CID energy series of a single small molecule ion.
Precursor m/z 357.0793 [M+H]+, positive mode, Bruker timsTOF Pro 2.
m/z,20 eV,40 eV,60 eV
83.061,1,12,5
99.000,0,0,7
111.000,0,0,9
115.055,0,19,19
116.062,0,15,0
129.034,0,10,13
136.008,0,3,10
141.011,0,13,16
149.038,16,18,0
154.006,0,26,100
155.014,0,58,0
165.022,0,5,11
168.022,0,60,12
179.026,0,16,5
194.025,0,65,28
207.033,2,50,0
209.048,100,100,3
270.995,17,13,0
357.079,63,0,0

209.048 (C10H10ClN2O+) dominates at low energy and 154.006 (C5H4N3OS+) at high energy.
Formula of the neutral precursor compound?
C14H17ClN4O3S
Which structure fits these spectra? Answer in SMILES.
COc1ccc(Cl)cc1-n1cc(S(=O)(=O)N2CCC(N)C2)cn1
